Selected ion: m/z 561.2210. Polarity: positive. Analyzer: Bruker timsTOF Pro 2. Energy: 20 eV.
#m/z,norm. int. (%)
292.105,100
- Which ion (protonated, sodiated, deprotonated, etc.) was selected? [2M+Na]+
- Predicted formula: C15H15N3O2
